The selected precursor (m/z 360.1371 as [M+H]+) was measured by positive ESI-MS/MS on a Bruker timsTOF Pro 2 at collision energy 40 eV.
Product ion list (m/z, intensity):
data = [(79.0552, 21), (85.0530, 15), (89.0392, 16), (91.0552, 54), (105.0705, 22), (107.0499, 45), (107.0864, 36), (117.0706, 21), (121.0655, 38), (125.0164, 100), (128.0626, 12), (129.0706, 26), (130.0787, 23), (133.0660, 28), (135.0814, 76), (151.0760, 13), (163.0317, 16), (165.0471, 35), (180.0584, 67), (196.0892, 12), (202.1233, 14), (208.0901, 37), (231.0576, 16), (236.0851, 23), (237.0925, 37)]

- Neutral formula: C20H22ClNO3
- Suggested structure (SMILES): CC(Oc1cccc(CO)c1)C(=O)N1CC(Cc2ccccc2Cl)C1
- Name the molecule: 1-{3-[(2-chlorophenyl)methyl]azetidin-1-yl}-2-[3-(hydroxymethyl)phenoxy]propan-1-one
